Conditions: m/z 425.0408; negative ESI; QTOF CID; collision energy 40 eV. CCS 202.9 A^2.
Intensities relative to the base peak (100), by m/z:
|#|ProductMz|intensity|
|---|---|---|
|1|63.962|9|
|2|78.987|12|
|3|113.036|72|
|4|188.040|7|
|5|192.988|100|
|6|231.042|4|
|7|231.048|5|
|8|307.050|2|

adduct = [M-H]-
formula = C18H19ClN2O4S2
smiles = O=C(CCNC(=O)c1ccc(-c2ccc(Cl)cc2)s1)NC1CCS(=O)(=O)C1
